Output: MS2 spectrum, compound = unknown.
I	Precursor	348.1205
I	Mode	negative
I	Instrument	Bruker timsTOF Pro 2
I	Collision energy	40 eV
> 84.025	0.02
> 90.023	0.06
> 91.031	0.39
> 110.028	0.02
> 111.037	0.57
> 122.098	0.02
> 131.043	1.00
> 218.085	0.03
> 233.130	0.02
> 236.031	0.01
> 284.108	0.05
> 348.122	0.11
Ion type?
[M-H]-
What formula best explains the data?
C14H21F2N3O3S
Structure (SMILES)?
O=S(=O)(NC1CCOC2(CCCC2)C1)c1cnn(CC(F)F)c1
